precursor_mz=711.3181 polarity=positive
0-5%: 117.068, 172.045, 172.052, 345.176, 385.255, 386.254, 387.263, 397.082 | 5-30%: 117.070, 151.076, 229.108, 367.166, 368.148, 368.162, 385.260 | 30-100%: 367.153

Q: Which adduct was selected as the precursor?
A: [2M+Na]+
Q: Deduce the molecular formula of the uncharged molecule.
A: C21H20N4O
Q: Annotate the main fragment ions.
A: 367.153 C21H20N4NaO+, 229.108 C12H13N4O+, 117.070 C9H9+
Q: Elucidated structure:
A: O=C(c1ccc(-n2cncn2)cc1)N(C1CC1)C1CCc2ccccc21
Q: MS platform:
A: Bruker timsTOF Pro 2
Q: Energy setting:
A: 60 eV
Q: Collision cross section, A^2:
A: 258.0
